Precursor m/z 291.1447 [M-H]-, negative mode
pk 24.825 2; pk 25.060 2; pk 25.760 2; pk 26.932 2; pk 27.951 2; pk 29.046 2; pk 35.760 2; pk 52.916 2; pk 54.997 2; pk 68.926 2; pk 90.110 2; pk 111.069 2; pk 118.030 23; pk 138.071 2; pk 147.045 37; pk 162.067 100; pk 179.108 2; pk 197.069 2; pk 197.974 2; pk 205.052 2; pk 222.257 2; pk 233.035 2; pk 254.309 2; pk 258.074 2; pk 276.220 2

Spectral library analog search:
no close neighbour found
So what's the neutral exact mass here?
292.1535
Molecular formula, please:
C14H20N4O3
Functional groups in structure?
methoxy; urea; furan; pyrazole
What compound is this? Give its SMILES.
CCC(COC)NC(=O)Nc1cc(-c2ccco2)nn1C
Which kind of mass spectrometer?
Bruker timsTOF Pro 2
Energy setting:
stepped 20/40/60 eV
CCS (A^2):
186.2
